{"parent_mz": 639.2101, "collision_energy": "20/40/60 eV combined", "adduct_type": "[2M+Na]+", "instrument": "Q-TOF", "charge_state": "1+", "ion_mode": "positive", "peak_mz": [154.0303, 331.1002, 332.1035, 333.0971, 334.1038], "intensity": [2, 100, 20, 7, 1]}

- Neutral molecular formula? C14H17FN4OS
